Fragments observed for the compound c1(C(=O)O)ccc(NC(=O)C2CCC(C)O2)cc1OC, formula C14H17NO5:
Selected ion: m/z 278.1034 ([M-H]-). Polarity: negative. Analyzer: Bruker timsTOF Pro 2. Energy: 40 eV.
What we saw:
mz = { 92.049, 107.036, 122.061, 128.072, 134.025, 173.050, 204.102 };
intensity = { 179, 941, 1000, 88, 736, 134, 139 };
ion = ["C6H6N-", "", "C7H8NO-", "C6H10NO2-", "C7H4NO2-", "C10H7NO2-", "C12H14NO2-"]
CCS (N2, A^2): 187.6
